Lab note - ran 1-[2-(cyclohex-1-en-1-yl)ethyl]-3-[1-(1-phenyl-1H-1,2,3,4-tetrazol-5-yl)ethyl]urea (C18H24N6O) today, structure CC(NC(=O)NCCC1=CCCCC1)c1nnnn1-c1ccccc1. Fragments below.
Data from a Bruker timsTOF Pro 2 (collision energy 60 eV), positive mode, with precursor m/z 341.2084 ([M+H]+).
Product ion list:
# Dominant, above 30% of base peak
92.050 [C6H6N+], 119.061 [C7H7N2+], 147.067 [C7H7N4+]
# Intermediate, 5-30%
77.039 [C6H5+], 104.050 [C7H6N+], 145.077
# Minor, below 5%
109.102 [C8H13+], 118.053 [C7H6N2+]
CCS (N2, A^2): 187.1
